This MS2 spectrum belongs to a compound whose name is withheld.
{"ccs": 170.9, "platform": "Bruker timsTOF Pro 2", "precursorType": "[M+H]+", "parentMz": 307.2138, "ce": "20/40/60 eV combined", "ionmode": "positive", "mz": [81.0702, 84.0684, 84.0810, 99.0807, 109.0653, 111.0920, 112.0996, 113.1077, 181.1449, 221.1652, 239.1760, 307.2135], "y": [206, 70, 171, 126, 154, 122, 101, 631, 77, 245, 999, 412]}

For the [M+H]+ case the neutral comes to 307.2138 - 1.0073 = 306.2065 Da.
10 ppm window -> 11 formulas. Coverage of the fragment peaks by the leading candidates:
C9H26N10S +0.9 ppm, 82%
C16H26N4O2 +3.1 ppm, 100%
C11H27ClN8 +5.9 ppm, 53%
C9H23FN10O +8.1 ppm, 66%
Formula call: C16H26N4O2 | +3.1 ppm | RDBE 6
Main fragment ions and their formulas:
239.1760 C13H23N2O2+, loss of C3H4N2
221.1652 C13H21N2O+, loss of C3H6N2O
113.1077 C6H13N2+, loss of C10H14N2O2
109.0653 C7H9O+, loss of C9H18N4O
99.0807 C6H11O+, loss of C10H16N4O
84.0810 C5H10N+, loss of C11H17N3O2
81.0702 C6H9+, loss of C10H18N4O2
Substructures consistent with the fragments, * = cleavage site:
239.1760 *C1CN(C(=O)C2(O)CCCCC2)CCN1CC
221.1652 *C1CN(C(=O)C2(*)CCCCC2)CCN1CC
113.1077 *C1CN(*)CCN1CC
109.0653 *C(=O)C1(*)CCCCC1
Candidate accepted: CCN1CCN(C(=O)C2(O)CCCCC2)CC1c1ncc[nH]1, C16H26N4O2.
